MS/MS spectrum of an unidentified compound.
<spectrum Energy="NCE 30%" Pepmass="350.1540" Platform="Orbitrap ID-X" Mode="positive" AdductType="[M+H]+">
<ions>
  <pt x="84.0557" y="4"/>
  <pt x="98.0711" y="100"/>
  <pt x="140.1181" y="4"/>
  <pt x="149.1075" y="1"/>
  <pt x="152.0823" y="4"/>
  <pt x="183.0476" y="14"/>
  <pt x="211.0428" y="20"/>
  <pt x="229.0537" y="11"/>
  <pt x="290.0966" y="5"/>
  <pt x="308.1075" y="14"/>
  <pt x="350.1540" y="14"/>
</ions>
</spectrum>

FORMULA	C17H23N3O3S
SMILES	c1ccc(S(=O)(=O)CCCC(=O)Nc2cc(C)nn2C(C)C)cc1
